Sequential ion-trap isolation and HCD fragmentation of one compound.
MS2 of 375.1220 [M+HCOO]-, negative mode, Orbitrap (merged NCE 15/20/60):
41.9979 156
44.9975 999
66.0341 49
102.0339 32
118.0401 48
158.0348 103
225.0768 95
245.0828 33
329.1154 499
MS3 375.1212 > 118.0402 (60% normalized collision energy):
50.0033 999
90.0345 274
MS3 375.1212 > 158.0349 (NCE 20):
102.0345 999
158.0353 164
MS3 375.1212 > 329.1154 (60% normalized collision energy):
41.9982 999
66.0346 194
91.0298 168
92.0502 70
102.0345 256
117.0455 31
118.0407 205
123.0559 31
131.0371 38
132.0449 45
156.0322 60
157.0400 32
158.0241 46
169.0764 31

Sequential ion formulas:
C16H16FN6O4- -(C10H12FN3O4)-> C6H4N3-
C16H16FN6O4- -(C8H12FN3O3)-> C8H4N3O-
C16H16FN6O4- -(CH2O2)-> C15H14FN6O2-
1. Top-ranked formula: C15H15FN6O2
2. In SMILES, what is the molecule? Cc1noc(C2CC(F)CN2C(=O)Cn2nnc3ccccc32)n1
